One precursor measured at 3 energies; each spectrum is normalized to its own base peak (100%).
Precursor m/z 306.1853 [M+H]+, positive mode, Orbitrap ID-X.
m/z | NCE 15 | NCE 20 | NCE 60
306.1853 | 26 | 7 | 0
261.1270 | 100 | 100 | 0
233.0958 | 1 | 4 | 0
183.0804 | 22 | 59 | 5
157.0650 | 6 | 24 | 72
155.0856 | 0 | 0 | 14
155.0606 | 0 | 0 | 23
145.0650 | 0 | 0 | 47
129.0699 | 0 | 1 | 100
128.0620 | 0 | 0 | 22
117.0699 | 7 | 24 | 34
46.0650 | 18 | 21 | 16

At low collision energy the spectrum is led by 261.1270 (C19H17O+); at high energy, 129.0699 (C10H9+) takes over.
Question: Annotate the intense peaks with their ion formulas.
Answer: 261.1270 C19H17O+, 183.0804 C13H11O+, 157.0650 C11H9O+, 155.0856 C12H11+, 145.0650 C10H9O+, 129.0699 C10H9+, 128.0620 C10H8+, 117.0699 C9H9+
Question: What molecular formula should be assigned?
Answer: C21H23NO
Question: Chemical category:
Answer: Benzenoids > Naphthalenes
Question: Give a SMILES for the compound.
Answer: O(CCC(c1ccccc1)N(C)C)c1cccc2ccccc12
Question: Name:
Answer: Dapoxetine
